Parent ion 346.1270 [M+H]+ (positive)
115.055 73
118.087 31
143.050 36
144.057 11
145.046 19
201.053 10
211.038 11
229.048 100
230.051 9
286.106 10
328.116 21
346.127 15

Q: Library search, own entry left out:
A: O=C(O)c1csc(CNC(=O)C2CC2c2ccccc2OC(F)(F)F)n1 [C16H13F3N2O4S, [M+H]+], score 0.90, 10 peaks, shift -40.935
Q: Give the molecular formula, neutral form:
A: C16H18F3NO4
Q: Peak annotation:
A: 328.116 C16H17F3NO3+; 229.048 C11H8F3O2+; 118.087 C5H12NO2+
Q: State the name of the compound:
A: 3-(N-ethyl-1-{2-[2-(trifluoromethoxy)phenyl]cyclopropyl}formamido)propanoic acid
Q: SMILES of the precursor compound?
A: CCN(CCC(=O)O)C(=O)C1CC1c1ccccc1OC(F)(F)F
Q: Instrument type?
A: Bruker timsTOF Pro 2
Q: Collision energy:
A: 20/40/60 eV combined
Q: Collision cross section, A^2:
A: 169.7
